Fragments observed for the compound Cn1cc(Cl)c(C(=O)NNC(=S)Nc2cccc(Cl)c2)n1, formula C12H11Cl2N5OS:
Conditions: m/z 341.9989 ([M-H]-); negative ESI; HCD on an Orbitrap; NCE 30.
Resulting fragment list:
Mass: 57.009, 57.975, 151.006, 155.012, 173.023, 191.996, 308.010
norm. int.: 3, 3, 100, 40, 49, 5, 47
ann: CHN2O-, CNS-, -, -, -, -, -
